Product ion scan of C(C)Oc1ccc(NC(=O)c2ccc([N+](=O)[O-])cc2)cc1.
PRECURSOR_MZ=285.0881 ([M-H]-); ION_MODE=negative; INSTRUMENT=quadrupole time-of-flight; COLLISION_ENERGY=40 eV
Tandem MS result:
"78.036","0.031" = C5H4N-
"106.030","0.096" = C6H4NO-
"122.025","0.036" = C6H4NO2-
"134.025","1.000" = C7H4NO2-
"138.019","0.022"
"198.056","0.026"
"255.042","0.065" = C13H7N2O4-
"256.050","0.221" = C13H8N2O4-
